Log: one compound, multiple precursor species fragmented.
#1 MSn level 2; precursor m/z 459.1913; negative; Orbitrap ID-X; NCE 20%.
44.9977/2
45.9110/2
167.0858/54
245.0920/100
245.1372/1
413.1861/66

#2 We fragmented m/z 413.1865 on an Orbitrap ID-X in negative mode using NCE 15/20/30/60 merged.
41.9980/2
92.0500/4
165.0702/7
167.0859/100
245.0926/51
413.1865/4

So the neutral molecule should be 414.1931 from 459.1913 as [M+HCOO]-; 414.1938 from 413.1865 as [M-H]-.
1. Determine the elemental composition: C26H26N2O3
2. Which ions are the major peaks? from the [M-H]- precursor, 245.0926 C13H13N2O3-; 167.0859 C13H11-; 165.0702 C13H9-; 92.0500 C6H6N-
3. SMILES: O=C(NCC1CCCO1)c1cccc(NC(=O)C(c2ccccc2)c2ccccc2)c1
